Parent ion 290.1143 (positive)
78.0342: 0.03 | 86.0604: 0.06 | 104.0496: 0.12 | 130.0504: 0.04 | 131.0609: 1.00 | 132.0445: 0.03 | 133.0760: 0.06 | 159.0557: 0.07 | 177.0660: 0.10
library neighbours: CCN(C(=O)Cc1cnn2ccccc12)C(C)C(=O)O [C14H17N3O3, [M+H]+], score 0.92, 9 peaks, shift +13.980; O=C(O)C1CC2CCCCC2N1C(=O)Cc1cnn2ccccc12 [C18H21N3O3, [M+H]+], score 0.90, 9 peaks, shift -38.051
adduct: [M+H]+
neutral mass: 289.1063
formula: C14H15N3O4
fragments: 159.0557 C9H7N2O+, 133.0760 C8H9N2+, 131.0609 C8H7N2+, 130.0504 C5H8NO3+, 86.0604 C4H8NO+, 78.0342 C5H4N+
groups: carboxylic acid; amide; pyridine; morpholine; pyrazole
smiles: O=C(O)C1COCCN1C(=O)Cc1cnn2ccccc12
instrument: Bruker timsTOF Pro 2
collision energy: 40 eV
ccs: 165.6
